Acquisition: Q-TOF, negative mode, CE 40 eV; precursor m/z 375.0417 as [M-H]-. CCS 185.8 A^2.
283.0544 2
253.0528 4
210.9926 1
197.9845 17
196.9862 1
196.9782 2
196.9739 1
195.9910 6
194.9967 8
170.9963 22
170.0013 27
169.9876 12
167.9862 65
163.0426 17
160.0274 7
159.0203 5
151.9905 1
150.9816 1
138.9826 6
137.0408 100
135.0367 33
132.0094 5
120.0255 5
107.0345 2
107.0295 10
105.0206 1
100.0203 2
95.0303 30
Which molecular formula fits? C15H10ClFN6O3. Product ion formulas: 194.9967 C8H4ClN2O2-; 170.9963 C6H4ClN2O2-; 167.9862 C7H3ClNO2-; 163.0426 C7H4FN4-; 95.0303 C6H4F-. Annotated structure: O=C(Cn1nnc(-c2ccc(F)cc2)n1)Nc1ccc([N+](=O)[O-])cc1Cl. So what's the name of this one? N-(2-chloro-4-nitrophenyl)-2-[5-(4-fluorophenyl)-2H-1,2,3,4-tetrazol-2-yl]acetamide.
